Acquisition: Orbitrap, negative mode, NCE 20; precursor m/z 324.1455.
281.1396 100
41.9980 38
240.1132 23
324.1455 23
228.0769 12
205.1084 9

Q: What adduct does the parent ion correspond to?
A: [M-H]-
Q: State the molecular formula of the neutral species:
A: C17H19N5O2
Q: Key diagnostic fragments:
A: 41.9980 = cyanate
Q: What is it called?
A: 4-(1,3-dimethyl-1H-pyrazol-4-yl)-6-methyl-2-oxo-N-phenyl-1,2,3,4-tetrahydro-5-pyrimidinecarboxamide
Q: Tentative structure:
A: N1C(=O)NC(C)=C(C(=O)Nc2ccccc2)C1c1cn(C)nc1C
